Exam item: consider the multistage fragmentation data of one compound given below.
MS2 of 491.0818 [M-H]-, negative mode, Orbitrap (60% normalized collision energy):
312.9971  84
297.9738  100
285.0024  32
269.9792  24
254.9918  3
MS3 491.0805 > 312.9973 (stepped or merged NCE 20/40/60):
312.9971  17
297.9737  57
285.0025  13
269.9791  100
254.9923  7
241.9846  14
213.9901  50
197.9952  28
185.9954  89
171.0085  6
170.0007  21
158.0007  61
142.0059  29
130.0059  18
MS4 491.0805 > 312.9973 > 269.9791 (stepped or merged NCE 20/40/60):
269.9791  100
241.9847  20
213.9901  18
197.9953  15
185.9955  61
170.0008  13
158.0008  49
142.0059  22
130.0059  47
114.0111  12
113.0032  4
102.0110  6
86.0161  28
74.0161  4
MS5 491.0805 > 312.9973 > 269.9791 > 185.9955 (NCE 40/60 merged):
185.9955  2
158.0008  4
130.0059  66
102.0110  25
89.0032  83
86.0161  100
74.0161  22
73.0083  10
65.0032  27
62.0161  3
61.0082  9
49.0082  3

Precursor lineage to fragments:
C22H19O13- -(C7H14O5)-> C15H5O8- -(C2H3O)-> C13H2O7-
{"formula": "C22H20O13", "np_class": "Shikimates and Phenylpropanoids / Coumarins / Simple coumarins", "smiles": "c1(OC2OC(CO)C(O)C(O)C2O)cc2c(=O)oc3c(OC)c(O)cc4c(=O)oc(c1OC)c2c34", "name": "3,3'-Di-O-Methylellagic Acid 4'-Glucoside", "reported_from": "Tamarix senegalensis, Tamarix nilotica, Tamarix aphylla"}
